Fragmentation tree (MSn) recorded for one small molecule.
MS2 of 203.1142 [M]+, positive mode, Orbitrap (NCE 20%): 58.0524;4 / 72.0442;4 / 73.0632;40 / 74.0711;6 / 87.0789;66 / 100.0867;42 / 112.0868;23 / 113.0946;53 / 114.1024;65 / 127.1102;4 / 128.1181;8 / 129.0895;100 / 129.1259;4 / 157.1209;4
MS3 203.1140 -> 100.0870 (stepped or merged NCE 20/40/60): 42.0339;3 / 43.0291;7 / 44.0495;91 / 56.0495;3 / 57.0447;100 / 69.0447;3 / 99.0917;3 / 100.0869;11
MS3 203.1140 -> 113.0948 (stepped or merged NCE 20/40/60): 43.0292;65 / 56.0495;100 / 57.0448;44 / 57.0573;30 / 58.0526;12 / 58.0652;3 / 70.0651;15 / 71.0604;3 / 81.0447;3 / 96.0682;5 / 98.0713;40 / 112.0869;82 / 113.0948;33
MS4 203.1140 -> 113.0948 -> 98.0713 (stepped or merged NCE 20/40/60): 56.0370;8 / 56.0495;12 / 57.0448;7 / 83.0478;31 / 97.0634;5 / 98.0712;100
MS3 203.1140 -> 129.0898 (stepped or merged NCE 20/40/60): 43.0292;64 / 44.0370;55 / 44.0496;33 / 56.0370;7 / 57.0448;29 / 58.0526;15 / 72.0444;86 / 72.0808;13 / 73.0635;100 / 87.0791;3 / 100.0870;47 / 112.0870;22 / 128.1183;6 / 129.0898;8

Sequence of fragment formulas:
C7H15N4O3+ -(C3H5NO3)-> C4H10N3+
C7H15N4O3+ -(C2H4NO3)-> C5H11N3+ -(CH3)-> C4H8N3+
C7H15N4O3+ -(C2H4NO2)-> C5H11N3O+
1. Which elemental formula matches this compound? C7H15N4O3+
2. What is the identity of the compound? (+)-Dinotefuran
3. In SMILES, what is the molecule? CN=C(NCC1CCOC1)N[N+](=O)O
